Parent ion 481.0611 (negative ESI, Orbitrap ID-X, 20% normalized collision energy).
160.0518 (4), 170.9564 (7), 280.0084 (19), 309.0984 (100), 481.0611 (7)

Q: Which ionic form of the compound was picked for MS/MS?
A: [M-H]-
Q: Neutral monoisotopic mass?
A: 482.0702
Q: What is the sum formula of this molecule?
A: C21H19BrN6O3
Q: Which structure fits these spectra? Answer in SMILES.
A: NC(=O)c1nn(CC(=O)N2C(C(=O)Nc3cccc(Br)n3)CC3CC32)c2ccccc12
Q: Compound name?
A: Complement factor D-IN-1
